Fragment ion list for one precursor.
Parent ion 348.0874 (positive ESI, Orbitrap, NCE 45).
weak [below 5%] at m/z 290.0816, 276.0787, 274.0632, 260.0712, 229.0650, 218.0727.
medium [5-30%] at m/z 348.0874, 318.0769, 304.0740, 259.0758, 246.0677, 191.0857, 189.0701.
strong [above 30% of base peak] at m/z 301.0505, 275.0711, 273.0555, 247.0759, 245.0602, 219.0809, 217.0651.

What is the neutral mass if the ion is [M+H]+? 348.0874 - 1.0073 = 347.0801 Da.
Candidates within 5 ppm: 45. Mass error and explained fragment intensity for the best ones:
C20H13NO5 +2.2 ppm, 100%
C12H14F5NO5 +2.6 ppm, 100%
C10H11F2N7O5 +3.3 ppm, 100%
Tied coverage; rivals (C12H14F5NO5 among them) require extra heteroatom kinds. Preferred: C20H13NO5, +2.2 ppm, RDBE 15.
So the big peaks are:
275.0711 C18H11O3+, loss of C2H3NO2
273.0555 C18H9O3+, loss of C2H5NO2
247.0759 C17H11O2+, loss of C3H3NO3
245.0602 C17H9O2+, loss of C3H5NO3
217.0651 C16H9O+, loss of C4H5NO4
The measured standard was Helioxanthin derivative 5-4-2 (C20H13NO5), SMILES O=C1NCc2c1cc1ccc3c(c1c2-c1ccc2c(c1)OCO2)OCO3.
